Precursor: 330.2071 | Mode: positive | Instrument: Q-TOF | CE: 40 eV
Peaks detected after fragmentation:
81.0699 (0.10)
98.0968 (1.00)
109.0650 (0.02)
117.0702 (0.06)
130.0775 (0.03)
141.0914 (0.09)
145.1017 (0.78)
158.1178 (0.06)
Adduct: [M+H]+
Neutral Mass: 329.1991
Candidate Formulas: C20H27NO3 (+2.2 ppm), C18H24FN5 (-5.3 ppm), C13H24FN7O2 (+6.9 ppm); 18 CHNOPSFCl formulas within 10 ppm
Formula: C20H27NO3
Fragments: 145.1017 C11H13+; 98.0968 C6H12N+; 81.0699 C6H9+
Smiles: COC(=O)C1(NC(=O)Cc2ccc3c(c2)CCCC3)CCCCC1
